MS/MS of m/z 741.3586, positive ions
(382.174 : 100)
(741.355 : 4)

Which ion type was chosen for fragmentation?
[2M+Na]+
Proposed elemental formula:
C19H25N3O4
Instrument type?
Bruker timsTOF Pro 2
Energy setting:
stepped 20/40/60 eV
Collision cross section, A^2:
256.8
